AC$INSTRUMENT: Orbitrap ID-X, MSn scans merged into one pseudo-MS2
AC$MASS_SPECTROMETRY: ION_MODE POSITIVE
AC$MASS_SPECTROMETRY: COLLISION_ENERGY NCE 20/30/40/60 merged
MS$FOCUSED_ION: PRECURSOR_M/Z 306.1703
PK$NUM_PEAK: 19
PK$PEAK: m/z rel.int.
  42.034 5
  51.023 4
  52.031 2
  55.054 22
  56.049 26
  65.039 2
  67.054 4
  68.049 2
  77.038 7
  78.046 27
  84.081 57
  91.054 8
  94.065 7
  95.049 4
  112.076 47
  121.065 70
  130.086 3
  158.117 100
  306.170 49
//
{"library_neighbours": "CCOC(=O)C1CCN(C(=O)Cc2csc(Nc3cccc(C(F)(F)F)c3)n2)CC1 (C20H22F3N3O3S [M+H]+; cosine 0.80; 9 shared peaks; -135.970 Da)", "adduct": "[M+H]+", "candidate_formulas": "C17H23NO4 (+1.0 ppm), C15H25F2NOS (+1.7 ppm), C12H24ClN5O2 (+3.8 ppm), C11H24N5O3P (+4.4 ppm); 8 CHNOPSFCl formulas within 5 ppm", "formula": "C17H23NO4", "fragments": "158.117 C8H16NO2+; 121.065 C8H9O+; 112.076 C6H10NO+; 84.081 C5H10N+; 78.046 C6H6+", "name": "ethyl 1-[(4-methoxyphenyl)acetyl]-4-piperidinecarboxylate", "smiles": "O(CC)C(=O)C1CCN(C(=O)Cc2ccc(OC)cc2)CC1"}
